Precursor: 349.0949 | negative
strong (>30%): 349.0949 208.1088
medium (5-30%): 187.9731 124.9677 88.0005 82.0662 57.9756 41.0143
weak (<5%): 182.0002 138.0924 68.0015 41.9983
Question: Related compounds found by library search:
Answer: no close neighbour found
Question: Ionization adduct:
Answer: [M-H]-
Question: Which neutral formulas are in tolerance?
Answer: C13H17F3N4O2S (-0.7 ppm), C10H16ClFN8O3 (+1.1 ppm), C12H24F2O5S2 (-3.3 ppm); 50 CHNOPSFCl formulas within 5 ppm
Question: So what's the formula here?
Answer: C13H17F3N4O2S
Question: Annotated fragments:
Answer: 187.9731 C5F2N3OS-, 182.0002 C4H3F3N3S-, 82.0662 C5H8N-, 68.0015 C2N2O-, 41.9983 CNO-, 41.0143 CHN2-
Question: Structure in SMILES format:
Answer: O=C(Nc1nnc(CC(F)(F)F)s1)N1CCCC1C1CCCO1
Question: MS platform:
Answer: Orbitrap ID-X, MSn scans merged into one pseudo-MS2
Question: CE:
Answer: merged NCE 20/40/45/60
